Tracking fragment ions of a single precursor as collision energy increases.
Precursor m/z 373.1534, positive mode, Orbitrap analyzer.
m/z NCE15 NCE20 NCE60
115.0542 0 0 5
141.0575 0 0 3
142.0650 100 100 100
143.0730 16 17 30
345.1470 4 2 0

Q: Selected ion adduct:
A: [M+H]+
Q: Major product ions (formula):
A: 143.0730 C10H9N+, 142.0650 C10H8N+
Q: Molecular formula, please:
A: C19H16N8O
Q: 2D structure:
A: OCCn1cc(-c2cnc3nnn(Cc4ccc5ncccc5c4)c3n2)cn1
